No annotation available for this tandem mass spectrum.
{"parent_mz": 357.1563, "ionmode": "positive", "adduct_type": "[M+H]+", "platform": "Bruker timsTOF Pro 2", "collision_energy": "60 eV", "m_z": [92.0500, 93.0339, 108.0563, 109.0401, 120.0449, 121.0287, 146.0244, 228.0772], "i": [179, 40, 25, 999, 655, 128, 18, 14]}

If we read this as [M+H]+, the neutral should be 357.1563 - 1.0073 = 356.1490 Da.
Neutral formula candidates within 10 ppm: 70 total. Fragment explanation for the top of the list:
C11H20N10O2S -0.3 ppm, 100%
C18H20N4O4 +1.6 ppm, 100%
C15H21FN4O5 -1.6 ppm, 99%
C16H22F2N4OS +2.2 ppm, 100%
C16H25N2O5P -3.0 ppm, 100%
Tie-break: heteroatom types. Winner C18H20N4O4 (+1.6 ppm, RDBE 11); runner-up C11H20N10O2S needs more element kinds.
What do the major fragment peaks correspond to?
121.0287 C7H5O2+, loss of C11H16N4O2
120.0449 C7H6NO+, loss of C11H15N3O3
109.0401 C5H5N2O+, loss of C13H16N2O3
93.0339 C6H5O+, loss of C12H16N4O3
92.0500 C6H6N+, loss of C12H15N3O4
Which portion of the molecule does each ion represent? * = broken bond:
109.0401 *C(=O)c1cc(C)[nH]n1
92.0500 *Nc1ccc(*)cc1
Taken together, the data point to Cc1cc(C(=O)Nc2ccc(C(=O)N3CCC(C(=O)O)CC3)cc2)n[nH]1 (C18H20N4O4).
